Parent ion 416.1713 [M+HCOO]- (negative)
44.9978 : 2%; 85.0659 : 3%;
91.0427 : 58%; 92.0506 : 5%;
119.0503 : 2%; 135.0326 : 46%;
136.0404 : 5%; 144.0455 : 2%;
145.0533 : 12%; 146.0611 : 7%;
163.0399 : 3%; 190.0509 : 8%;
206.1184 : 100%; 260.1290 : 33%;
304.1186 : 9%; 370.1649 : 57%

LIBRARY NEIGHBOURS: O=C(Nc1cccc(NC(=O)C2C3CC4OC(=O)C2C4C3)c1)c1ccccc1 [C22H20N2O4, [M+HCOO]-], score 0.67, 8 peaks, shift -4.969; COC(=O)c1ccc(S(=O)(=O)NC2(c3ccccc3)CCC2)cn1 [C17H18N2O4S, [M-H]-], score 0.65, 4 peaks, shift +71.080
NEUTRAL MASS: 371.1733
CANDIDATE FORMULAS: C21H25NO5 (-0.5 ppm), C16H26ClN5O3 (+1.8 ppm), C14H22F5N5O (-3.6 ppm), C12H24F3N7OS (+4.3 ppm); 29 CHNOPSFCl formulas within 5 ppm
FORMULA: C21H25NO5
FRAGMENTS: 370.1649 C21H24NO5-, 260.1290 C15H18NO3-, 206.1184 C12H16NO2-, 135.0326 C7H5NO2-, 91.0427 C6H5N-
SMILES: C(CC)CCOC(=O)c1ccc(NC(=O)C2C3CC4OC(=O)C2C4C3)cc1
INSTRUMENT: Orbitrap ID-X, MSn scans merged into one pseudo-MS2
COLLISION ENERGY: merged NCE 15/20/40/60
